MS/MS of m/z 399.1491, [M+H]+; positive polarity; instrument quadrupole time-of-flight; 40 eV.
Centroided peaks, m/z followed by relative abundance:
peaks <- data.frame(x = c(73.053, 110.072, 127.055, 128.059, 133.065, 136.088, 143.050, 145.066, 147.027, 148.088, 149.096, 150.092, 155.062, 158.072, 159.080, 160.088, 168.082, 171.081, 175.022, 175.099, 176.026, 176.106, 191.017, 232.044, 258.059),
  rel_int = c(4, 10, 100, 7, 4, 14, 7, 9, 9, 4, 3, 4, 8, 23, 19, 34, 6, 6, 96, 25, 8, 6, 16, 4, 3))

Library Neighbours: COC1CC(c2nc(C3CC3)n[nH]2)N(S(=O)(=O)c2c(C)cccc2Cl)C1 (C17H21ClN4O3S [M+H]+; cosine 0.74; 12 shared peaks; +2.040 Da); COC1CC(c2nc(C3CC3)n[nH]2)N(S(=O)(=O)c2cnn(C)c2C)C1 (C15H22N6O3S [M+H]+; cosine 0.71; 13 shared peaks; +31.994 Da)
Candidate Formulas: C13H22N10OS2 (-0.3 ppm), C20H22N4O3S (+1.4 ppm), C10H20F2N10O3S (+2.4 ppm), C18H19FN8S (-4.8 ppm), C17H18N8O4 (-8.2 ppm); 144 CHNOPSFCl formulas within 10 ppm
Formula: C20H22N4O3S
Fragments: 191.017 C10H7O2S+, 175.099 C9H11N4+, 175.022 C10H7OS+, 160.088 C9H10N3+, 158.072 C9H8N3+, 136.088 C7H10N3+, 127.055 C10H7+, 110.072 C5H8N3+
Smiles: COC1CC(c2nc(C3CC3)n[nH]2)N(S(=O)(=O)c2cccc3ccccc23)C1
